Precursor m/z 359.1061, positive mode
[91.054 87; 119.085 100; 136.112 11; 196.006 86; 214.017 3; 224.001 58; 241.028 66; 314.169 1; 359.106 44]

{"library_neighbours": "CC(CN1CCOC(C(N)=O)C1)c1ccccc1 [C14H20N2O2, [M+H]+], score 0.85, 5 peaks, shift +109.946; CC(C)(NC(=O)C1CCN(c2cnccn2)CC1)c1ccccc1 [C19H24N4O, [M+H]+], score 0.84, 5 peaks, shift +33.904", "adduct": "[M+H]+", "candidate_formulas": "C18H18N2O4S (+0.3 ppm), C17H20ClFO5 (+1.4 ppm), C16H20FO6P (+1.9 ppm), C12H24Cl2N4O2S (-2.5 ppm), C10H18Cl2F2N8 (-3.2 ppm); 58 CHNOPSFCl formulas within 5 ppm", "formula": "C18H18N2O4S", "diagnostic_ions": "91.054 = benzyl/tropylium", "smiles": "CC(Cc1ccccc1)NC(=O)CN1C(=O)c2ccccc2S1(=O)=O", "instrument": "Orbitrap ID-X", "collision_energy": "NCE 20"}
